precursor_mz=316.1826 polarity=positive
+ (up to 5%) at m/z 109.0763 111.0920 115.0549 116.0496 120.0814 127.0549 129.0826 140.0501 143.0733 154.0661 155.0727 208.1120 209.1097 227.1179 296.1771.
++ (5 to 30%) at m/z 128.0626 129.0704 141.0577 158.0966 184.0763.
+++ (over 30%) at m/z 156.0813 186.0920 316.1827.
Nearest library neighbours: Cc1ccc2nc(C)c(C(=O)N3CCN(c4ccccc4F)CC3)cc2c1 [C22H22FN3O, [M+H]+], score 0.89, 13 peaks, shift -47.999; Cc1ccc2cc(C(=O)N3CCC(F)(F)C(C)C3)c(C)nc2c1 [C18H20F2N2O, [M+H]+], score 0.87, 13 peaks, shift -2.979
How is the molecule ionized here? [M+H]+
Molecular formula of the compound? C18H22FN3O
Interpreted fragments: 296.1771 C18H22N3O+, 186.0920 C12H12NO+, 184.0763 C12H10NO+, 158.0966 C11H12N+, 156.0813 C11H10N+, 143.0733 C10H9N+, 141.0577 C10H7N+, 129.0826 C6H10FN2+
Losses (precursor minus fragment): FH (hydrogen fluoride) to 296.1771
What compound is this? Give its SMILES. Cc1ccc2cc(C(=O)N3CCNCC(C)(F)C3)c(C)nc2c1
Common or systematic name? 3-(6-fluoro-6-methyl-1,4-diazepane-1-carbonyl)-2,7-dimethylquinoline
Instrument: Bruker timsTOF Pro 2
Which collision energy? stepped 20/40/60 eV
CCS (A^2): 174.2
